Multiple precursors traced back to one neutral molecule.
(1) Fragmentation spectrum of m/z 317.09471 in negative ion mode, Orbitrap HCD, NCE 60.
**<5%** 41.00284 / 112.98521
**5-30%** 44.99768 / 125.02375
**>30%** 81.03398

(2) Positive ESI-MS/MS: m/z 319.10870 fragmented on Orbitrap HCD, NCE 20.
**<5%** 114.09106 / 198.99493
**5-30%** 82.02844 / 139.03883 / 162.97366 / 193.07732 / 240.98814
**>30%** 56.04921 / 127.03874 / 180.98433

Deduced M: 318.1020 from 317.09471 as [M-H]-, 318.1014 from 319.10870 as [M+H]+.
formula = C16H15FN2O4
fragments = from the [M+H]+ precursor, 193.07732 C10H10FN2O+, 139.03883 C7H7O3+, 127.03874 C6H7O3+, 82.02844 C4H4NO+, 56.04921 C3H6N+
smiles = Cc1cc(OC2CN(C(=O)Nc3ccccc3F)C2)cc(=O)o1
